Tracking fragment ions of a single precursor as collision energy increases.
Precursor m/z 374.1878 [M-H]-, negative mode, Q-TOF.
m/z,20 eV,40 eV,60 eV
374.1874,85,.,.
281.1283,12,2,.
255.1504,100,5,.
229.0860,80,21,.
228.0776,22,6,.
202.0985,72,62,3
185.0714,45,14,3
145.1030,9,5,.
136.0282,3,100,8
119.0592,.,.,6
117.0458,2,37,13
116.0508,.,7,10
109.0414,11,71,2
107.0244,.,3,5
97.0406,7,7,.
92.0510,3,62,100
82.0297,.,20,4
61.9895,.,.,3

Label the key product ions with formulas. 281.1283 C17H17N2O2-; 229.0860 C12H11N3O2-; 228.0776 C12H10N3O2-; 202.0985 C11H12N3O-; 185.0714 C11H9N2O-; 136.0282 C6H4N2O2-; 116.0508 C8H6N-; 109.0414 C5H5N2O-
Formula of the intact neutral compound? C23H25N3O2
Structural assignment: Cc1ccc(C(C(=O)NCc2cc(=O)n(-c3ccccc3)n2C)C2CC2)cc1
